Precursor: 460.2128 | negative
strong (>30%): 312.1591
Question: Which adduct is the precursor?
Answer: [M-H]-
Question: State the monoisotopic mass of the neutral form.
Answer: 461.2202
Question: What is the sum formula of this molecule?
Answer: C28H31NO5
Question: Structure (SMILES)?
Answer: COc1cc(C(=O)N(CCCc2ccccc2)Cc2ccc(CC(=O)O)cc2)cc(OC)c1C
Question: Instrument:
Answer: Orbitrap ID-X
Question: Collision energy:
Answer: NCE 20
